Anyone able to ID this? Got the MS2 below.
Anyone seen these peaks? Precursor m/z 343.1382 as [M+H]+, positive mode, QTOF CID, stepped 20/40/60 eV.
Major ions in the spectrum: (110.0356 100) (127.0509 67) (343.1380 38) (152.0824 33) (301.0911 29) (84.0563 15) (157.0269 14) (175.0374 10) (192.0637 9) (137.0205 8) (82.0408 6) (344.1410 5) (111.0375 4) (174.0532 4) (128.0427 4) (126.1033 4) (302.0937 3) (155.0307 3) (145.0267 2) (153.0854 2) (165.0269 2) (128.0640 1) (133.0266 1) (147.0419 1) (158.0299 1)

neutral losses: C3H6 (propene) to 301.0911
formula: C15H17F3N4O2
smiles: CC(C)n1nccc1NC(=O)NC(CO)c1cc(F)c(F)c(F)c1
